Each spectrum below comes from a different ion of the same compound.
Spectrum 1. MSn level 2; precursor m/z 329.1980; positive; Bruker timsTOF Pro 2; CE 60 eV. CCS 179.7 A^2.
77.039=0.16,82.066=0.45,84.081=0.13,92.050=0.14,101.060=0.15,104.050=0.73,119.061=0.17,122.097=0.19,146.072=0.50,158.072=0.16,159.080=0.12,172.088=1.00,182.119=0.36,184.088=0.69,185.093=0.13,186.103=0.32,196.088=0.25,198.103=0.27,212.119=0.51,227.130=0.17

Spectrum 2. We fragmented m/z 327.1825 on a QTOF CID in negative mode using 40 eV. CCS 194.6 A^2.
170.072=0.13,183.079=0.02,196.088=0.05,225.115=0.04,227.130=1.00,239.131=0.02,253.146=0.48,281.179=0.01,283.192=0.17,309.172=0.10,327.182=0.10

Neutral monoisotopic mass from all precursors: 328.1907 from 329.1980 as [M+H]+; 328.1898 from 327.1825 as [M-H]-.
formula: C18H24N4O2
fragments: from the [M-H]- precursor, 309.172 C18H21N4O-; 283.192 C17H23N4-; 253.146 C15H17N4-; 227.130 C13H15N4-; 170.072 C10H8N3-
smiles: O=C(O)CCCCN1CCC(c2nc(-c3ccccc3)n[nH]2)CC1
name: 5-[4-(3-phenyl-1H-1,2,4-triazol-5-yl)piperidin-1-yl]pentanoic acid
